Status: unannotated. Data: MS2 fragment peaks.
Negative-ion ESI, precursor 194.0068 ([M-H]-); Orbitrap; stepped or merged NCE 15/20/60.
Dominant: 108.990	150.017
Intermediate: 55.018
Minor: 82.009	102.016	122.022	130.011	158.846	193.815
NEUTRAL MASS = 195.0143
FRAGMENTS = 150.017 C5H3F3NO-, 130.011 C5H2F2NO-, 102.016 C4H2F2N-
NEUTRAL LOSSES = CO2 (carbon dioxide) to 150.017
FORMULA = C6H4F3NO3
SMILES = Cc1nc(C(F)(F)F)c(C(=O)O)o1
